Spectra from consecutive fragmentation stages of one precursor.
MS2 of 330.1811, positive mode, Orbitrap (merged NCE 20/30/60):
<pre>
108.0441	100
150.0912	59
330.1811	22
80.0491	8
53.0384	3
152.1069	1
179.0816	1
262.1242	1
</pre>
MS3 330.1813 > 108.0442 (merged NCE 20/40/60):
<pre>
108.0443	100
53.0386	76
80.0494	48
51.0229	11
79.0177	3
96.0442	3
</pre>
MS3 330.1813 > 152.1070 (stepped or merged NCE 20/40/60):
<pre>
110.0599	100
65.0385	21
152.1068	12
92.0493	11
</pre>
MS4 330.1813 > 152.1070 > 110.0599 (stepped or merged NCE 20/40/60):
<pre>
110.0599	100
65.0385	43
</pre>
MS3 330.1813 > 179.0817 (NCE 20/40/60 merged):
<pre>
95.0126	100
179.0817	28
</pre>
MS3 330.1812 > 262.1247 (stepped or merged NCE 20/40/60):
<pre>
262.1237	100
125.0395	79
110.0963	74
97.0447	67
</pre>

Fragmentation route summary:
C18H24N3O3+ -(C12H18N2O2)-> C6H6NO+
C18H24N3O3+ -(C9H10N2O2)-> C9H14NO+ -(C3H6)-> C6H8NO+
C18H24N3O3+ -(C9H13NO)-> C9H11N2O2+
- Adduct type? [M+H]+
- What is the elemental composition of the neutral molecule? C18H23N3O3
- Compound: N-{1-[(6-PROPOXYPYRIDIN-3-YL)METHYL]PYRROLIDIN-3-YL}FURAN-3-CARBOXAMIDE
- Assigned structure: CCCOc1ccc(CN2CCC(NC(=O)c3ccoc3)C2)cn1
